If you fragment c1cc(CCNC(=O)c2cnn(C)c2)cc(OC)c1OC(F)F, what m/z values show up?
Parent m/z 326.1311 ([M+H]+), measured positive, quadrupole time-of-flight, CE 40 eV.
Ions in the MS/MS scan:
below 5%	95.0609; 103.0550; 105.0707; 119.0495 [C8H7O+]; 161.0603
5-30%	151.0759 [C9H11O2+]; 201.0726 [C10H11F2O2+]
above 30% of base peak	109.0403
